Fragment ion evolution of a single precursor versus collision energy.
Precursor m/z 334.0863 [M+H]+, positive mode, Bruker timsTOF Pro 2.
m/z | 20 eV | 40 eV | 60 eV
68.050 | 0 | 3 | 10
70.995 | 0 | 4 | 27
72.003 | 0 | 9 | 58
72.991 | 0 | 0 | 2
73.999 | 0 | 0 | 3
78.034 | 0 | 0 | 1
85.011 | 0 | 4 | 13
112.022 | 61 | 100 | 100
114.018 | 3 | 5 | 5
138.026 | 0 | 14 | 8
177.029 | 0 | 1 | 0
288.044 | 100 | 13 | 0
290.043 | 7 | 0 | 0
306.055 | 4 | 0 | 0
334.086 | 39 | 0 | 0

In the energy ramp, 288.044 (C13H10N3O3S+) starts as the base peak and 112.022 (C5H6NS+) ends as it.
For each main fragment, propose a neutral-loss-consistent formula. 288.044 C13H10N3O3S+, 112.022 C5H6NS+. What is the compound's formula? C15H15N3O4S. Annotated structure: c12ncn(Cc3nc(C)cs3)c(=O)c1c(C(=O)OCC)c(C)o2.
